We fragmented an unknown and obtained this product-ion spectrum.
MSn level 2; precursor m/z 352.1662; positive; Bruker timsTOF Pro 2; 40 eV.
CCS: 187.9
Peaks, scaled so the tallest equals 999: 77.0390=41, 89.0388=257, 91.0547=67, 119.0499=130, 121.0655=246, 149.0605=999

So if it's [M+H]+, the molecule itself is 352.1662 - 1.0073 = 351.1589 Da.
Exam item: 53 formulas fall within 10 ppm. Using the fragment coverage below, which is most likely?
C13H21N9OS -0.2 ppm, 100%
C17H22FN3O4 -1.5 ppm, 100%
C20H21N3O3 +1.8 ppm, 100%
Result: C20H21N3O3 (+1.8 ppm, RDBE 12). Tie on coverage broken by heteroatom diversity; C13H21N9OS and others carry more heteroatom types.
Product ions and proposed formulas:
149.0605 C9H9O2+, loss of C11H13N3O
121.0655 C8H9O+, loss of C12H13N3O2
119.0499 C8H7O+, loss of C12H15N3O2
91.0547 C7H7+, loss of C13H15N3O3; benzyl/tropylium
89.0388 C7H5+, loss of C13H17N3O3
Explained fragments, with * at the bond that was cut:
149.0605 *C(=O)c1cccc(COC)c1
121.0655 *c1cccc(COC)c1
119.0499 *c1cccc(COC)c1
91.0547 *Cc1cccc(*)c1
Taken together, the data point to CCN(Cc1nc2ccccc2c(=O)[nH]1)C(=O)c1cccc(COC)c1 (C20H21N3O3).
